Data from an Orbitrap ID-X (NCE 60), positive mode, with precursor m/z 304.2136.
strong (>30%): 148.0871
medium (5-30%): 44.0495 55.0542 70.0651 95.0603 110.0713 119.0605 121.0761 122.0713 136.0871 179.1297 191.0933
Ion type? [M+H]+. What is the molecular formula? C16H25N5O. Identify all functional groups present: urea. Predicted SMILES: Cc1ccc(N2CC(N(C)C(=O)NC3CCCCC3)C2)nn1.
